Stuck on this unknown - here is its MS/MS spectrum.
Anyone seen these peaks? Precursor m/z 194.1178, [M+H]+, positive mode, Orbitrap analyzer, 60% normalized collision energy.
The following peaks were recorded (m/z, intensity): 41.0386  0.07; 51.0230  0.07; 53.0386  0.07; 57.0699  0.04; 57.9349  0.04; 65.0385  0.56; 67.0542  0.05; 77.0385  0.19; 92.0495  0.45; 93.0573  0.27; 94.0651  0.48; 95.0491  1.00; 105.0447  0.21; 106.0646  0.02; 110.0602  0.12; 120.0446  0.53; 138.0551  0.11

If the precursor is [M+H]+, then M = 194.1178 - 1.0073 = 193.1105 Da.
My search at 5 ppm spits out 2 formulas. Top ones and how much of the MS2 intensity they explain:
C11H15NO2 +1.3 ppm, 94%
C8H16FNO3 -4.7 ppm, 3%
We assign C11H15NO2, which fits the MS/MS peaks best (+1.3 ppm; RDBE = 5).
Main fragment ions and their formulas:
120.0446 C7H6NO+, loss of C4H10O
95.0491 C6H7O+, loss of C5H9NO
94.0651 C6H8N+, loss of C5H8O2
92.0495 C6H6N+, loss of C5H10O2
65.0385 C5H5+, loss of C6H11NO2
Fragments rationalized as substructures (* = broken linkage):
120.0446 *C(=O)c1ccc(N)cc1
94.0651 *c1ccc(N)cc1
92.0495 *c1ccc(N)cc1
What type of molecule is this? Benzene and substituted derivatives / Benzoic acids and derivatives
Compound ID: Butyl 4-aminobenzoate; molecular formula C11H15NO2; SMILES c1cc(N)ccc1C(=O)OCCCC
